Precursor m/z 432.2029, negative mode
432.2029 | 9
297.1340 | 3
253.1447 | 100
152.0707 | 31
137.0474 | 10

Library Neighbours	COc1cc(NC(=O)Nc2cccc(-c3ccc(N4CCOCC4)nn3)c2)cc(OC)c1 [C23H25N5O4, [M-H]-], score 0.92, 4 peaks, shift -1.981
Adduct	[M-H]-
Formula	C24H27N5O3
Smiles	c1cc(-c2cccc(NC(=O)Nc3ccc(OC)cc3OC)c2)nnc1N1CCCCC1
Name	3-(2,4-DIMETHOXYPHENYL)-1-{3-[6-(PIPERIDIN-1-YL)PYRIDAZIN-3-YL]PHENYL}UREA
Instrument	Orbitrap ID-X
Collision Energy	NCE 15%
